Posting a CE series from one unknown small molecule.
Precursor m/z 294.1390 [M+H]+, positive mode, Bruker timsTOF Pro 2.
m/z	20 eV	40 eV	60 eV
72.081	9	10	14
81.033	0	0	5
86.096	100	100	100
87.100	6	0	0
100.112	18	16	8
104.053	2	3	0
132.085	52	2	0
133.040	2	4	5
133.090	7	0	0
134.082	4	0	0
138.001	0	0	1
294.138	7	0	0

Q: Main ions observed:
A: 132.085 C6H14NS+, 100.112 C6H14N+, 86.096 C5H12N+, 72.081 C4H10N+
Q: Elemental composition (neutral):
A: C13H19N5OS
Q: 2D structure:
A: C(C)N(CC)CCSc1nnnn1-c1ccc(O)cc1
